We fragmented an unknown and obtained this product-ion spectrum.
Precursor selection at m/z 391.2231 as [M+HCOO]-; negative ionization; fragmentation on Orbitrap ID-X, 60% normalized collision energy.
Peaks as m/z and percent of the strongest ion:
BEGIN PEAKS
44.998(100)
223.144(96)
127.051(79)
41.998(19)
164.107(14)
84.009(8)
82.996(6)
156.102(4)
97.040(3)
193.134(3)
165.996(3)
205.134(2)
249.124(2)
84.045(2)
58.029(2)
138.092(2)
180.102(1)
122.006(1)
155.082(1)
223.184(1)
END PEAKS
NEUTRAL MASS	346.2256
PRECURSOR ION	C21H31N2O5-
FRAGMENTS	223.144 C12H19N2O2-, 164.107 C10H14NO-, 127.051 C5H7N2O2-, 84.009 C3H2NO2-, 41.998 CNO-
DIAGNOSTIC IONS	41.998 = cyanate
FORMULA	C20H30N2O3
RDBE	7
GROUPS	amide
SMILES	O=C(NC1COCC1NC(=O)C1CCC=CCC1)C1CCC=CCC1
